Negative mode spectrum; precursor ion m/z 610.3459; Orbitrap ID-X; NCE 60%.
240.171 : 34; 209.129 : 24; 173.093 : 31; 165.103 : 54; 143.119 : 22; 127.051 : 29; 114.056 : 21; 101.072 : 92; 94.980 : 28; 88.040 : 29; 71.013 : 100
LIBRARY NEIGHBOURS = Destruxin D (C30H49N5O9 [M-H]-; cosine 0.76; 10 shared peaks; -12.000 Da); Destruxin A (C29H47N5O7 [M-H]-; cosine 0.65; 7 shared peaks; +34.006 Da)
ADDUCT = [M-H]-
FORMULA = C29H49N5O9
RDBE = 8
CLASS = Depsipeptides
GROUPS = lactone; lactam; alcohol; pyrrolidine
NAME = Destruxin Ed1
SMILES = CCC(C)C1NC(=O)C2CCCN2C(=O)C(CC(O)CO)OC(=O)CCNC(=O)C(C)N(C)C(=O)C(C(C)C)N(C)C1=O
REPORTED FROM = Metarhizium anisopliae
